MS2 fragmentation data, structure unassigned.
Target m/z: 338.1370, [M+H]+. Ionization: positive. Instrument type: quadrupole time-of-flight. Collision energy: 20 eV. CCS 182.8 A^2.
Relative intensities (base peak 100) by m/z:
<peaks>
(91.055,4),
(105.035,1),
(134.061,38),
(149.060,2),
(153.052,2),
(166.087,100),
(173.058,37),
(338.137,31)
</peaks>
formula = C18H18F3NO2
smiles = COCc1cccc(C(=O)NC(C)c2ccc(C(F)(F)F)cc2)c1
